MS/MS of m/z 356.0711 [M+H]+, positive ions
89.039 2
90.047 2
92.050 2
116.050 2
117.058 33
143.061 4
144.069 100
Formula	C17H13N3O4S
Fragments	144.069 C9H8N2+; 143.061 C9H7N2+
Smiles	c1cnc2c(NS(=O)(=O)c3ccc4c(c3)oc(=O)n4C)cccc2c1
Instrument	Bruker timsTOF Pro 2
Collision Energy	60 eV
Ccs	180.4
